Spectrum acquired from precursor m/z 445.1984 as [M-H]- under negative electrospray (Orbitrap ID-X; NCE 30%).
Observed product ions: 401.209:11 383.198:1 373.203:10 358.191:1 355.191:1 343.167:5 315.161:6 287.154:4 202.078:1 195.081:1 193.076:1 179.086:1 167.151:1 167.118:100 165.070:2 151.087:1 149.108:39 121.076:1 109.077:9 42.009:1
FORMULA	C24H26N6O3
SMILES	CCCc1nc(C(C)(C)O)c(C(=O)O)n1Cc1ccc(-c2ccccc2-c2nn[nH]n2)cc1
NAME	Olmesartan
